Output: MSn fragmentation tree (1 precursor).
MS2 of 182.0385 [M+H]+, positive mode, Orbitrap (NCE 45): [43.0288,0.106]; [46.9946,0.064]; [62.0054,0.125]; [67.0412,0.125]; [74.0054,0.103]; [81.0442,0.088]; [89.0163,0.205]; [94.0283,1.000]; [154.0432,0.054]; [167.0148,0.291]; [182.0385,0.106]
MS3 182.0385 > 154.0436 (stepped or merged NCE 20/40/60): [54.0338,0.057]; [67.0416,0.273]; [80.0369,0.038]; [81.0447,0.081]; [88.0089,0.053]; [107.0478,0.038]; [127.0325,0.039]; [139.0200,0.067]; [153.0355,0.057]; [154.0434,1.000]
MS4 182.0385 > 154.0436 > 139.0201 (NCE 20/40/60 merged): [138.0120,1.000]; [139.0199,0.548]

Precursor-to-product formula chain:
C7H8N3OS+ -(CO)-> C6H8N3S+ -(CH3)-> C5H5N3S+
formula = C7H7N3OS
smiles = CSc1n[nH]c(-c2ccco2)n1
